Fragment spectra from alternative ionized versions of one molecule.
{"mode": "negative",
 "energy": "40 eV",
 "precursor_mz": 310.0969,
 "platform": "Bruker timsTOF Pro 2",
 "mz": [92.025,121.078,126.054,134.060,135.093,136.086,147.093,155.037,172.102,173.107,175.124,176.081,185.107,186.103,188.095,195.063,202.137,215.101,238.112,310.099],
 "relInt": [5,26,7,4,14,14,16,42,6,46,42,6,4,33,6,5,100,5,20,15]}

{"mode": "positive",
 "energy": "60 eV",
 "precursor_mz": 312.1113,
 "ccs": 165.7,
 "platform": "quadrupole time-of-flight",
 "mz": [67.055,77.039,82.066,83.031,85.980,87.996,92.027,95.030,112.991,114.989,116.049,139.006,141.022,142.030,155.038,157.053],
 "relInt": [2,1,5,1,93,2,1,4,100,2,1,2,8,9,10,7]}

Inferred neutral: 311.1042 from 310.0969 as [M-H]-; 311.1040 from 312.1113 as [M+H]+
1. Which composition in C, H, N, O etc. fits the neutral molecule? C14H18ClN3O3
2. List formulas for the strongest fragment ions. from the [M+H]+ precursor, 157.053 C7H10ClN2+, 155.038 C7H8ClN2+, 141.022 C6H6ClN2+, 112.991 C4H2ClN2+, 82.066 C5H8N+
3. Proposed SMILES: CC(C)c1ncc(Cl)c(C(=O)N2CCC(C(=O)O)CC2)n1
4. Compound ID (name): 1-[5-chloro-2-(propan-2-yl)pyrimidine-4-carbonyl]piperidine-4-carboxylic acid
